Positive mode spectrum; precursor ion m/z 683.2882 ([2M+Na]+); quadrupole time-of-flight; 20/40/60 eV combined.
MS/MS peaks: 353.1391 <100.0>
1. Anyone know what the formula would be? C17H19FN4O2
2. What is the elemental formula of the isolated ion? C34H38F2N8NaO4+
